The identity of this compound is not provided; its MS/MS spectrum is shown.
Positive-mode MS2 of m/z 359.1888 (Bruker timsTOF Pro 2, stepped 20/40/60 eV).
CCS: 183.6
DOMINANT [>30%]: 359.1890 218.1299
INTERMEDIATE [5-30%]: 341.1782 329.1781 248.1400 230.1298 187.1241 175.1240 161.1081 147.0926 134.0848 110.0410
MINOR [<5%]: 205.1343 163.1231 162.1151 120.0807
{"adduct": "[M+H]+", "formula": "C19H23FN4O2", "groups": "amide; pyridine; imidazole; aryl fluoride", "smiles": "CCn1cnc2c1CCN(C(=O)Cc1ccc(F)cn1)C21CCOCC1", "name": "1-{1-ethyl-1,5,6,7-tetrahydrospiro[imidazo[4,5-c]pyridine-4,4'-oxan]-5-yl}-2-(5-fluoropyridin-2-yl)ethan-1-one"}
